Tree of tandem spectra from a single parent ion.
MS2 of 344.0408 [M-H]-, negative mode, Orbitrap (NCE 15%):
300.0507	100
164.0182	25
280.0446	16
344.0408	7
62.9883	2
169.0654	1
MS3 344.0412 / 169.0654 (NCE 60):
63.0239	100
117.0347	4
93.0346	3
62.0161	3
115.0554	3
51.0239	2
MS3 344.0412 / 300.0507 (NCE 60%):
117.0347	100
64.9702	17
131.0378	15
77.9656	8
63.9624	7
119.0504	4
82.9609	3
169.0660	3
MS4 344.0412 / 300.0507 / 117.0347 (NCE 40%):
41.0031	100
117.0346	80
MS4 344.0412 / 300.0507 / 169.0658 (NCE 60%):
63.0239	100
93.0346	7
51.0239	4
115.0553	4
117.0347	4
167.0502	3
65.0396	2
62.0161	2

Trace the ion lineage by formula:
C14H12F2NO5S-, minus CO2 gives C13H12F2NO3S-, minus C5H7F2NO2S gives C8H5O-
Give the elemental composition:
C14H13F2NO5S
Structure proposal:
O=C(O)C1CN(S(=O)(=O)c2cc3ccccc3o2)CCC1(F)F
